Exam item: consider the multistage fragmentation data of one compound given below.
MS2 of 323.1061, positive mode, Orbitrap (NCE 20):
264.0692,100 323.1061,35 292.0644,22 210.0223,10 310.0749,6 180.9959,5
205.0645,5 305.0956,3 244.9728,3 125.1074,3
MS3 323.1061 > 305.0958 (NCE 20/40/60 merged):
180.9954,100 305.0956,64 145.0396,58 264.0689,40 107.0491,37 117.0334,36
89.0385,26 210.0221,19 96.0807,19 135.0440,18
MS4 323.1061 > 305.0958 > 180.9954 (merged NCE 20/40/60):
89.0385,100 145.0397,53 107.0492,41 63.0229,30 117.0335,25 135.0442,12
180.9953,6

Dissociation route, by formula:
C15H19N2O4S+ -(H2O)-> C15H17N2O3S+ -(C7H12N2)-> C8H5O3S+
Which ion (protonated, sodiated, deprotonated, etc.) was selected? [M+H]+
Top-ranked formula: C15H18N2O4S
Assigned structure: CNC(=O)C1CCCN(S(=O)(=O)c2cccc3ccoc23)C1
